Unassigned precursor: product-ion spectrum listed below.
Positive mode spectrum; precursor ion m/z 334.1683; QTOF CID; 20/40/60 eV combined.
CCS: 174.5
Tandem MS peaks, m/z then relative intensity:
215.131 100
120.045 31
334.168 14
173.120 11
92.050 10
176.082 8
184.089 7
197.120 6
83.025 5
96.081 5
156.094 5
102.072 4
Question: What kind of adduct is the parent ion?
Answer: [M+H]+
Question: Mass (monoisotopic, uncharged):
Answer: 333.1601
Question: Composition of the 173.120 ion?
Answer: C7H14FN4+
Question: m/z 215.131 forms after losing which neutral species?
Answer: C7H5NO
Question: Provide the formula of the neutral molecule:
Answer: C16H20FN5O2
Question: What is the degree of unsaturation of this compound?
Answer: 9
Question: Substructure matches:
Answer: amide, pyridine, pyrrolidine
Question: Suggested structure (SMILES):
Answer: C1(CN(C)C(=O)Cc2cccnc2)CC(F)CN1c1nnc(C)o1
